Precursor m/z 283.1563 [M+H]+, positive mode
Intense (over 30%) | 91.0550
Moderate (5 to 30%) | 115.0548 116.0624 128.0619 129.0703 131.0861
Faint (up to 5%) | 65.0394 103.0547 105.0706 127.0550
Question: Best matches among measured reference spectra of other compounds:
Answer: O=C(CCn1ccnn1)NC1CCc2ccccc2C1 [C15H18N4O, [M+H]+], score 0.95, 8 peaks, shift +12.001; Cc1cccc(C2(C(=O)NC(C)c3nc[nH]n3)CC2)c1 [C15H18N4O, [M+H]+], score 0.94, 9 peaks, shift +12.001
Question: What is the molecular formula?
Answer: C16H18N4O
Question: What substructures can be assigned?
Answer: amide; benzene ring
Question: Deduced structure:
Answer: Cc1ccccc1C1(C(=O)N2CC(n3cncn3)C2)CC1
Question: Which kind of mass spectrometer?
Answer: Bruker timsTOF Pro 2
Question: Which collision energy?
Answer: 60 eV
